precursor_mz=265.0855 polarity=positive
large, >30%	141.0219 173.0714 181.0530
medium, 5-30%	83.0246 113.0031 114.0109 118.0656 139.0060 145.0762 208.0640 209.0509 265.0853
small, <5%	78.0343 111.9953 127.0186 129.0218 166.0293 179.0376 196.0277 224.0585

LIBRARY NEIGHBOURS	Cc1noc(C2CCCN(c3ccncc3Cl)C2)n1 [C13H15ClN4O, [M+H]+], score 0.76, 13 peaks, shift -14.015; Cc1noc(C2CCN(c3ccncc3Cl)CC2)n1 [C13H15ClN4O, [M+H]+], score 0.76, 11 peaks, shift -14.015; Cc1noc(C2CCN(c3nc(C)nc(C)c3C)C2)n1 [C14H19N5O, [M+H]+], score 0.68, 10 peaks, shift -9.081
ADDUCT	[M+H]+
FORMULA	C12H13ClN4O
RDBE	8
SMILES	c1(Cl)cnccc1N1CCC(c2nc(C)no2)C1
INSTRUMENT	Bruker timsTOF Pro 2
COLLISION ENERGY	40 eV
CCS	160.1
